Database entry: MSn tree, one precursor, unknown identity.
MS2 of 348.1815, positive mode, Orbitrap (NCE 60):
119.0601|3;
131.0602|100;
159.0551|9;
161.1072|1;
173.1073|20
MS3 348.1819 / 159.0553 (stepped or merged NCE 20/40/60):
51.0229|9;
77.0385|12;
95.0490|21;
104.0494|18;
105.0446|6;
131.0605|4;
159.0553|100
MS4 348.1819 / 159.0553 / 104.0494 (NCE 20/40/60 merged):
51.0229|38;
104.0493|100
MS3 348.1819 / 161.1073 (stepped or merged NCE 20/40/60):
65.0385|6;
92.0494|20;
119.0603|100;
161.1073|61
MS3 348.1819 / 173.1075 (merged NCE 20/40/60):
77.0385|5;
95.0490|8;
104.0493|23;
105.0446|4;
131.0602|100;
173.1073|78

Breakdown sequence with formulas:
C20H22N5O+, minus C11H15N3 gives C9H7N2O+, minus C2HNO gives C7H6N+
C20H22N5O+, minus C10H9N3O gives C10H13N2+
C20H22N5O+, minus C9H9N3O gives C11H13N2+
- Precursor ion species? [M+H]+
- Top-ranked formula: C20H21N5O
- Any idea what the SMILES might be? CC(C)n1cnc2cc(CNC(=O)c3nn(C)c4ccccc34)ccc21
- Name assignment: 1-METHYL-N-{[1-(PROPAN-2-YL)-1H-1,3-BENZODIAZOL-5-YL]METHYL}-1H-INDAZOLE-3-CARBOXAMIDE
